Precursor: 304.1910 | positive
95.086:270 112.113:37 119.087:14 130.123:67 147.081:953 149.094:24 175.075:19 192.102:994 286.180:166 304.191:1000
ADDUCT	[M+H]+
NEUTRAL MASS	303.1834
CANDIDATE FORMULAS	C18H25NO3 (+0.9 ppm), C11H25N7OS (-1.3 ppm), C13H25F4NO2 (+5.2 ppm); 12 CHNOPSFCl formulas within 10 ppm
FORMULA	C18H25NO3
SMILES	Cc1cc2c(cc1C)OC(C(=O)NC1CCC(CO)CC1)C2
INSTRUMENT	Bruker timsTOF Pro 2
COLLISION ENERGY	20 eV
CCS	178.5
